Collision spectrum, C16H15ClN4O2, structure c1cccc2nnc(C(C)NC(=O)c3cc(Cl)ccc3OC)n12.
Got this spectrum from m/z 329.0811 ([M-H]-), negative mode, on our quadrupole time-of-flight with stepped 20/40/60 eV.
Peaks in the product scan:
91.029 3
111.001 37
118.042 32
144.055 11
172.038 48
187.061 100
329.081 72
